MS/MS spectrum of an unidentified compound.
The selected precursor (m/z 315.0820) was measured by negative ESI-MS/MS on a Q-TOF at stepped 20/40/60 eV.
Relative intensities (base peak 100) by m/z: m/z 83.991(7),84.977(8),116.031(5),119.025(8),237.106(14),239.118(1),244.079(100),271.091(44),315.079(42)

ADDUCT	[M-H]-
NEUTRAL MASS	316.0882
PRECURSOR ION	C16H15N2O3S-
FORMULA	C16H16N2O3S
GROUPS	carboxylic acid; amide; benzene ring; piperidine; thiazole
SMILES	O=C(O)c1ccccc1C1CCN(C(=O)c2cscn2)CC1
